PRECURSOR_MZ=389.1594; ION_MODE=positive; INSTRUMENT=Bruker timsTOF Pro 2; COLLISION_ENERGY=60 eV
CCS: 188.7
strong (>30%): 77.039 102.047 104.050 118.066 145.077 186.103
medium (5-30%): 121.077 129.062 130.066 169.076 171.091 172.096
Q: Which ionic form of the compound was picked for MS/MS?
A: [M+H]+
Q: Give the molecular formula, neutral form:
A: C20H19F3N4O
Q: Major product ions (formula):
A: 171.091 C11H11N2+; 77.039 C6H5+
Q: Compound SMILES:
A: Cc1nn(-c2ccccc2)c(C)c1NC(C)C(=O)Nc1ccc(F)c(F)c1F
